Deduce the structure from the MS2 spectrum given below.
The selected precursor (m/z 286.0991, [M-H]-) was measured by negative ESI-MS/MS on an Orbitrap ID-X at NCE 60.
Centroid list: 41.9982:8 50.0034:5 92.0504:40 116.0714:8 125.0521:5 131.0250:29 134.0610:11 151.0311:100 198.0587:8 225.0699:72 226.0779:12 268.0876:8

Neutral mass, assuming [M-H]-: 286.0991 + 1.0073 = 287.1064 Da.
Mass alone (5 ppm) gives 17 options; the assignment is C15H14FN3O2, error -2.2 ppm, RDBE 10.
Sub-formulas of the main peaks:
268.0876 C15H11FN3O-, loss of water (H2O)
226.0779 C13H9FN3-, loss of C2H4O2
198.0587 C12H7FN2-, loss of C3H6NO2
151.0311 C7H4FN2O-, loss of C8H9NO
134.0610 C8H8NO-, loss of C7H5FN2O
131.0250 C7H3N2O-, loss of C8H10FNO
125.0521 C6H6FN2-, loss of C9H7NO2
92.0504 C6H6N-, loss of C9H7FN2O2
41.9982 CNO-, loss of C14H13FN2O; cyanate
Taken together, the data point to CC(=O)Nc1ccc(C(=O)Nc2ccc(F)cc2N)cc1 (C15H14FN3O2).
